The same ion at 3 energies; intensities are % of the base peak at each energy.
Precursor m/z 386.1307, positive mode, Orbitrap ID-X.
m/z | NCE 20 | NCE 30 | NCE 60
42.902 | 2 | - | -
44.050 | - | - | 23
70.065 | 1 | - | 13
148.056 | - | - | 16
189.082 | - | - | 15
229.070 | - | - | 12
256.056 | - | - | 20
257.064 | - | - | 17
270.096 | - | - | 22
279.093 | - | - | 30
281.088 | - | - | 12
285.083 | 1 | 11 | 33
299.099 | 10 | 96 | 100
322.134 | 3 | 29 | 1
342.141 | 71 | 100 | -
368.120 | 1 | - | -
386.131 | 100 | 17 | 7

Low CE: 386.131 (C20H18F2N3O3+) most intense. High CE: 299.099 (C17H13F2N2O+) most intense.
1. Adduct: [M+H]+
2. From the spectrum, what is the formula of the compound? C20H17F2N3O3
3. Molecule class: Quinolines and derivatives / Phenylquinolines
4. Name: Sarafloxacin
5. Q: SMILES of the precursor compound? O=C(O)c1cn(-c2ccc(F)cc2)c2cc(N3CCNCC3)c(F)cc2c1=O
